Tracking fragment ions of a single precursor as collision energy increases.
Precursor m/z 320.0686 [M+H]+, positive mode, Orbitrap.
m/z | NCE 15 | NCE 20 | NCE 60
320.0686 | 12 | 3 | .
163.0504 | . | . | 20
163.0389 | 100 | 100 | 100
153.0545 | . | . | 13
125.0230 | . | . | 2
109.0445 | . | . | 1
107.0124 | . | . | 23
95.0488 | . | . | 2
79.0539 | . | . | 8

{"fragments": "163.0389 C9H7O3+; 107.0124 C6H3O2+", "formula": "C16H14ClNO4", "smiles": "COc1ccc(Cl)cc1NC(=O)c1ccc2c(c1)OCCO2"}
